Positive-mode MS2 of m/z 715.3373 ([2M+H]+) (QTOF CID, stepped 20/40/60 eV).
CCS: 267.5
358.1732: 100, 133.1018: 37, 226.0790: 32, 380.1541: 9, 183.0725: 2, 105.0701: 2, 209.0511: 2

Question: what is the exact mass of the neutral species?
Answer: 357.1653
Question: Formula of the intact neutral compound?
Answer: C20H21F2N3O
Question: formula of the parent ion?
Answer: C40H43F4N6O2+
Question: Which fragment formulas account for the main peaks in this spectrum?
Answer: 226.0790 C10H10F2N3O+
Question: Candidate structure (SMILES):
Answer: CCc1ccc(C(C)NC(=O)c2ccc3c(c2)nc(C(F)F)n3C)cc1
